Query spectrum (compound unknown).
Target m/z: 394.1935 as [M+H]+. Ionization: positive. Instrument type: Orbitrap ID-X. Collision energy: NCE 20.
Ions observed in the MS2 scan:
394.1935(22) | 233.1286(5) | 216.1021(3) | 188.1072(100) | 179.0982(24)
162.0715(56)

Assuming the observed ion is [M+H]+, M is 394.1935 - 1.0073 = 393.1862 Da.
38 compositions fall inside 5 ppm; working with C23H24FN3O2 (+2.5 ppm; RDBE 13).
Observed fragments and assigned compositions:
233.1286 C13H17N2O2+, loss of C10H8FN
188.1072 C12H14NO+, loss of C11H11FN2O
179.0982 C10H12FN2+, loss of C13H13NO2
162.0715 C10H9FN+, loss of C13H16N2O2
What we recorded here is N-[2-(5-fluoro-1H-indol-3-yl)ethyl]-2-[1-(2-methoxyethyl)-1H-indol-3-yl]acetamide, with formula C23H24FN3O2 and SMILES COCCn1cc(CC(=O)NCCc2c[nH]c3ccc(F)cc23)c2ccccc21.
